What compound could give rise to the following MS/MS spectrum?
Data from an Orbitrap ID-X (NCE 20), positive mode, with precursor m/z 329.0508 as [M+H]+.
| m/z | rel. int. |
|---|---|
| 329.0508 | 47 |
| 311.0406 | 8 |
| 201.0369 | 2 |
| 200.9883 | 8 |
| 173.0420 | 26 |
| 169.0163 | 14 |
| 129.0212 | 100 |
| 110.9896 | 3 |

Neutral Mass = 328.0437
Precursor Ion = C17H14ClN2OS+
Neutral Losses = H2O (water) to 311.0406
Formula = C17H13ClN2OS
Groups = amide, thioether, benzene ring, pyridine, aryl chloride
Smiles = Clc1ccc(NC(=O)CSc2ccc3ccccc3c2)nc1
